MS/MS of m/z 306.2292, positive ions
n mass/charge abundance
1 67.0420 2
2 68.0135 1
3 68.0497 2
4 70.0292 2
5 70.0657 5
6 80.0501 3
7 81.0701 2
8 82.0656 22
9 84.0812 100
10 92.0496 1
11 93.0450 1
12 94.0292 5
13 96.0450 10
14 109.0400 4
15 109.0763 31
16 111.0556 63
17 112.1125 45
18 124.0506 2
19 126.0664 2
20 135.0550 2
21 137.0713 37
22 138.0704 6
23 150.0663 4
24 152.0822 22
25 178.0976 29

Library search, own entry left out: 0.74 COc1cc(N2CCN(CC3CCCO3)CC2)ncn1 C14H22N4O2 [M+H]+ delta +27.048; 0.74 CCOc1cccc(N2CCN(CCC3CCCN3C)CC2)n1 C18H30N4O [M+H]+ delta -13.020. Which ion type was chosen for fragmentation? [M+H]+. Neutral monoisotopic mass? 305.2216. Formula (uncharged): C16H27N5O. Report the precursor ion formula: C16H28N5O+. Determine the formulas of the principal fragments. 178.0976 C9H12N3O+, 152.0822 C7H10N3O+, 137.0713 C7H9N2O+, 112.1125 C7H14N+, 111.0556 C5H7N2O+, 109.0763 C6H9N2+, 84.0812 C5H10N+, 82.0656 C5H8N+. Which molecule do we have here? 4-methoxy-6-{4-[2-(1-methylpyrrolidin-2-yl)ethyl]piperazin-1-yl}pyrimidine. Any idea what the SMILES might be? COc1cc(N2CCN(CCC3CCCN3C)CC2)ncn1. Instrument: Bruker timsTOF Pro 2. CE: 60 eV. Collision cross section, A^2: 175.9.
